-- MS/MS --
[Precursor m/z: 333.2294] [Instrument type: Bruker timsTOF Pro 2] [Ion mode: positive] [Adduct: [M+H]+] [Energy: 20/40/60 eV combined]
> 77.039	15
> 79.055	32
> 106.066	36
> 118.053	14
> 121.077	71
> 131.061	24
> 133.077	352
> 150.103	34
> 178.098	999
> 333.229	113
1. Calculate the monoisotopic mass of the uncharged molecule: 332.2212
2. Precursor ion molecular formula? C18H29N4O2+
3. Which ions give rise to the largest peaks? 178.098 C9H12N3O+; 150.103 C8H12N3+; 133.077 C8H9N2+; 121.077 C7H9N2+; 106.066 C7H8N+; 79.055 C6H7+
4. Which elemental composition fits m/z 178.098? C9H12N3O+
5. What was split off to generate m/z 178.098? C9H17NO
6. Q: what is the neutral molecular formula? C18H28N4O2
7. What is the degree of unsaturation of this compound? 7
8. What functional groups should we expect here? amide; pyrazole
9. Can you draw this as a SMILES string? CC(C)CC1(C(=O)NC2CCCc3cn(CC(N)=O)nc32)CCC1
